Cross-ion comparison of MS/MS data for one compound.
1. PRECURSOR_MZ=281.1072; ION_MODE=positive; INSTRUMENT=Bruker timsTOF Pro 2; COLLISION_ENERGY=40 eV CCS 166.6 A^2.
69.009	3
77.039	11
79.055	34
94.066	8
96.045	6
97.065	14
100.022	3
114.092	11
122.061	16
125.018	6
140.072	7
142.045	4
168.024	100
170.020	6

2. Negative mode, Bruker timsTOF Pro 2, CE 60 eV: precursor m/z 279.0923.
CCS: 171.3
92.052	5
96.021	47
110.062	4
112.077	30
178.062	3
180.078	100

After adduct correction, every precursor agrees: 280.0999 from 281.1072 as [M+H]+; 280.0996 from 279.0923 as [M-H]-.
{"formula": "C12H16N4O2S", "fragments": "from the [M+H]+ precursor, 168.024 C6H6N3OS+; 122.061 C7H8NO+; 97.065 C6H9O+; 79.055 C6H7+; 77.039 C6H5+", "smiles": "c1(NC(=O)N2CC3CC(O)C2C3)nnc(C2CC2)s1"}
